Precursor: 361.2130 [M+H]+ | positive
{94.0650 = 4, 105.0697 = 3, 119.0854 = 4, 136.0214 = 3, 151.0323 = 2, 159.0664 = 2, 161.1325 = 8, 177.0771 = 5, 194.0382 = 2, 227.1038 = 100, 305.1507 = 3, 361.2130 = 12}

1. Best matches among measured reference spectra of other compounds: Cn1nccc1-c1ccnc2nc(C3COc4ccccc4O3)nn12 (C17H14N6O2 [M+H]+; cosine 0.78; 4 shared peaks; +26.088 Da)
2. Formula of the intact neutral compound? C21H24N6
3. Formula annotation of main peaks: 227.1038 C11H11N6+; 161.1325 C12H17+; 119.0854 C9H11+
4. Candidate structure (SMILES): CC(C)Cc1ccc(C(C)c2nc3nccc(-c4ccnn4C)n3n2)cc1
5. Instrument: Orbitrap ID-X
6. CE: NCE 45
